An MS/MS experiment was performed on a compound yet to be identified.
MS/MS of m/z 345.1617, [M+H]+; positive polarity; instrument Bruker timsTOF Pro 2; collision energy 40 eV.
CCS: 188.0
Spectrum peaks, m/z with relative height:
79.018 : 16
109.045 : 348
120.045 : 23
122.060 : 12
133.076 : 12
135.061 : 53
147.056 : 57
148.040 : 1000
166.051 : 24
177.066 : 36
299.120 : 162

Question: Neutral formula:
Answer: C19H21FN2O3
Question: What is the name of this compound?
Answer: ethyl 4-[3-(3-fluorophenyl)azetidine-1-carbonyl]-3,5-dimethyl-1H-pyrrole-2-carboxylate
Question: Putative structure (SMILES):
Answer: CCOC(=O)c1[nH]c(C)c(C(=O)N2CC(c3cccc(F)c3)C2)c1C
